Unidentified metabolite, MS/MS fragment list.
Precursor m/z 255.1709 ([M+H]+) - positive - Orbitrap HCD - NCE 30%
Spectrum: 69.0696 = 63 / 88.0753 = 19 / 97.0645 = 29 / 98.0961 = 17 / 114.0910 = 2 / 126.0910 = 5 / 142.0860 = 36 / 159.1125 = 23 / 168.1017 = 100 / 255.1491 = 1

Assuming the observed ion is [M+H]+, M is 255.1709 - 1.0073 = 254.1636 Da.
5 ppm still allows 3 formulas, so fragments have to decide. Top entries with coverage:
C10H23FN2O4 -2.2 ppm, 6%
C13H22N2O3 +2.3 ppm, 100%
C11H24F2N2S +3.1 ppm, 27%
C13H22N2O3 explains m/z 168.1017 as C9H14NO2+, a fragment for which C11H24F2N2S has no subformula.
Result: C13H22N2O3 explains the most MS/MS signal at +2.3 ppm, RDBE 4.
Reading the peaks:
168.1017 C9H14NO2+, loss of morpholine (C4H9NO)
159.1125 C7H15N2O2+, loss of C6H8O
142.0860 C7H12NO2+, loss of C6H11NO
97.0645 C6H9O+, loss of C7H14N2O2
69.0696 C5H9+, loss of C8H14N2O3
Fragment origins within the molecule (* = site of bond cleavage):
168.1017 *C(=O)CCNC(=O)C1CCCC1
159.1125 *NCCC(=O)N1CCOCC1
142.0860 *CCC(=O)N1CCOCC1
97.0645 *C(=O)C1CCCC1
The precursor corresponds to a C13H22N2O3 species with structure O=C(NCCC(=O)N1CCOCC1)C1CCCC1.
